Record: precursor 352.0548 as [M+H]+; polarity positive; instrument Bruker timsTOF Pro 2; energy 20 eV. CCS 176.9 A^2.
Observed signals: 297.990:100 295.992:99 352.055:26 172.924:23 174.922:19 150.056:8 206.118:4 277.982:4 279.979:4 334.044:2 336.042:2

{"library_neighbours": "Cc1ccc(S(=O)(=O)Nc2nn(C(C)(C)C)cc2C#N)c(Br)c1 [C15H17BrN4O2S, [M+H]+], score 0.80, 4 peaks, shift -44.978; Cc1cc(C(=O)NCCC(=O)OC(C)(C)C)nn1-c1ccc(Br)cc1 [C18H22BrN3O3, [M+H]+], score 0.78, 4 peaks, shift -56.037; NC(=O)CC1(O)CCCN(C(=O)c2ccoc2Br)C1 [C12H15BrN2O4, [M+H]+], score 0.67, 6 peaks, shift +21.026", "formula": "C16H18BrNO3", "groups": "amide; methoxy; benzene ring; furan; aryl bromide", "smiles": "COc1ccc(C(C)(C)C)cc1NC(=O)c1ccc(Br)o1", "name": "5-bromo-N-(5-tert-butyl-2-methoxyphenyl)furan-2-carboxamide"}
